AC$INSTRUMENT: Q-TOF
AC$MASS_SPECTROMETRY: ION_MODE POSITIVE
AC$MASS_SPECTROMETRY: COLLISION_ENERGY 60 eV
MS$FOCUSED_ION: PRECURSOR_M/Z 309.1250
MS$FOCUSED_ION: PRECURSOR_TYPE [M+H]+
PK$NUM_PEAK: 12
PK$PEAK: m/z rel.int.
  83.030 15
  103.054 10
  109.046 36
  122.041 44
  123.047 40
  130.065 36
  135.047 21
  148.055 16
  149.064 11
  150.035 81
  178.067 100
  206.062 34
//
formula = C15H17FN2O4
smiles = N(CC(C)C(=O)O)C(=O)c1cc(N2CCCC2=O)ccc1F
name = 3-{[2-fluoro-5-(2-oxopyrrolidin-1-yl)phenyl]formamido}-2-methylpropanoic acid
